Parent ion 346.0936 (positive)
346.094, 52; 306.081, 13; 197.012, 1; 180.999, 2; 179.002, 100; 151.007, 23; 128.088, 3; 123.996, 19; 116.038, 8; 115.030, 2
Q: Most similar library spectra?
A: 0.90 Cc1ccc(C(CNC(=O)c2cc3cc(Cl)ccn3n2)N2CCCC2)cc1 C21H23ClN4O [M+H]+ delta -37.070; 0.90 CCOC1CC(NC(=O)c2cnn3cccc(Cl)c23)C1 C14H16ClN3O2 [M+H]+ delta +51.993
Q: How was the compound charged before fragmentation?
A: [M+H]+
Q: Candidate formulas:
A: C12H25Cl2N3S2 (-1.1 ppm), C18H19NO2S2 (+1.7 ppm), C15H15ClF3N3O (+2.2 ppm), C11H19F3N3O2PS (-7.1 ppm); 83 CHNOPSFCl formulas within 10 ppm
Q: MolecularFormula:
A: C15H15ClF3N3O
Q: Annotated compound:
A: 1-{5-chloropyrazolo[1,5-a]pyridine-2-carbonyl}-2,2-dimethyl-3-(trifluoromethyl)pyrrolidine
Q: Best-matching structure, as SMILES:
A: CC1(C)C(C(F)(F)F)CCN1C(=O)c1cc2cc(Cl)ccn2n1
Q: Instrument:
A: Bruker timsTOF Pro 2
Q: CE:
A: stepped 20/40/60 eV
Q: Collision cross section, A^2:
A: 171.6
